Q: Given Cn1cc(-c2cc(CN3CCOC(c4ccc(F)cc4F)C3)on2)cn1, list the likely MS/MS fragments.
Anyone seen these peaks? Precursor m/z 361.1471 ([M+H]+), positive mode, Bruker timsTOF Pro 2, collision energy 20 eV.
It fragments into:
strong (>30%): 205.1092 212.0890 [C11H12F2NO+] 361.1476 [C18H19F2N4O2+]
medium (5-30%): 162.0669 177.1142 199.0814 260.1003 264.0834 [C14H12F2NO2+]
weak (<5%): 210.0730 [C11H10F2NO+]
